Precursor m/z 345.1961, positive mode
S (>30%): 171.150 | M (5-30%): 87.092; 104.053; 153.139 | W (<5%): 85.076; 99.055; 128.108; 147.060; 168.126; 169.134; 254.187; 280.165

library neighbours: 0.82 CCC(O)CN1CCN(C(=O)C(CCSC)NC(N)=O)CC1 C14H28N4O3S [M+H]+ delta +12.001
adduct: [M+H]+
candidate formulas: C15H28N4O3S (+1.8 ppm), C15H25FN4O4 (+8.3 ppm), C13H27F3N4OS (+8.9 ppm); 39 CHNOPSFCl formulas within 10 ppm
formula: C15H28N4O3S
smiles: CSCCC(NC(N)=O)C(=O)N1CCN(C2CCCC2O)CC1
instrument: Bruker timsTOF Pro 2
collision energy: 40 eV
ccs: 178.8
